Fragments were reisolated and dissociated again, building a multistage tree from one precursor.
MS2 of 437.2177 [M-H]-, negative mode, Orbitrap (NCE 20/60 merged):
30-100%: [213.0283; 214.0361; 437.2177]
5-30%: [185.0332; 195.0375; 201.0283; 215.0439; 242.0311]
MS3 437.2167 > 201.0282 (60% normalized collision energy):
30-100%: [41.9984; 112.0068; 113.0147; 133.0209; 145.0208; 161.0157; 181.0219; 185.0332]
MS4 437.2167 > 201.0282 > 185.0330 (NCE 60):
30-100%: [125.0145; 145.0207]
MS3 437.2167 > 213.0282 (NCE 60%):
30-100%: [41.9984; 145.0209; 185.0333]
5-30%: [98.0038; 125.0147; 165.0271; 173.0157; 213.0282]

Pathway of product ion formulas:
C22H28F3N4O2- -(C14H24N2O)-> C8H4F3N2O- -(O)-> C8H4F3N2-
C22H28F3N4O2- -(C13H24N2O)-> C9H4F3N2O-
Formula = C22H29F3N4O2
Smiles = FC(F)(F)c1ccc2c(c1)NC(=O)CN2C(=O)C(C)N1CCCC2(CCN(C)CC2)C1
